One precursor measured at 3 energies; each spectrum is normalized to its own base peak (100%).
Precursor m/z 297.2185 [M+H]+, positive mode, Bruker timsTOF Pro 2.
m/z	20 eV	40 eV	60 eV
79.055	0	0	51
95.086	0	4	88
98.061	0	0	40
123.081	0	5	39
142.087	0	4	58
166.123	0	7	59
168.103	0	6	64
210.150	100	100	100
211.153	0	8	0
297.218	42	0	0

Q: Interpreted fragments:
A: 210.150 C12H20NO2+; 168.103 C9H14NO2+; 166.123 C10H16NO+; 142.087 C7H12NO2+; 123.081 C8H11O+; 98.061 C5H8NO+; 95.086 C7H11+; 79.055 C6H7+
Q: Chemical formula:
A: C16H28N2O3
Q: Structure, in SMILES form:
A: O=C(C1C2CCCCC21)N(CCO)CCN1CCOCC1
Q: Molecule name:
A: N-(2-hydroxyethyl)-N-[2-(morpholin-4-yl)ethyl]bicyclo[4.1.0]heptane-7-carboxamide
